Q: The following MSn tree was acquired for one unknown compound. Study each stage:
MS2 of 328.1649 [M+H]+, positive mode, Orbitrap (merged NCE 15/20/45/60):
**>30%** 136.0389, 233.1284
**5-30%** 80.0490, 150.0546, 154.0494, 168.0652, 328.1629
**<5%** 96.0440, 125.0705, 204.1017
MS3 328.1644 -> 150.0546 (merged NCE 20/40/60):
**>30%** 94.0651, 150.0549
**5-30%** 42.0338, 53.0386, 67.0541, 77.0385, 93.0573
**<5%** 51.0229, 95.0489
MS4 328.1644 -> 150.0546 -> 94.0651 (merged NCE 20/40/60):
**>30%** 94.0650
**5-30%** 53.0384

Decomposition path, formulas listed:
C18H22N3O3+ -(C10H14N2O)-> C8H8NO2+ -(C2O2)-> C6H8N+
1. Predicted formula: C18H21N3O3
2. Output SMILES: COc1ncccc1C(=O)N1CCCC(COc2ccncc2)C1
